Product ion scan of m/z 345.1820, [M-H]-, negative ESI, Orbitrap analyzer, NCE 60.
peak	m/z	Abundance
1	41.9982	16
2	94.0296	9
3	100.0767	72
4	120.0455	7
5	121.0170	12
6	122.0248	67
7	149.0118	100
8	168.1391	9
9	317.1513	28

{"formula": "C19H26N2O4", "smiles": "CC(C)(C)C(=O)N1CCC(C(=O)Nc2ccc3c(c2)OCCO3)CC1"}
